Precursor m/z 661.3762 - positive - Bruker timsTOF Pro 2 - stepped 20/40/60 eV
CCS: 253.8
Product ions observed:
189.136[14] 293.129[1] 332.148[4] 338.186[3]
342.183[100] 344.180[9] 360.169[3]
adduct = [2M+Na]+
formula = C14H29N3O3S
fragments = 189.136 C10H18N2Na+
rdbe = 2
smiles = CCN(CC)S(=O)(=O)NCCNC(=O)CC1CCCCC1
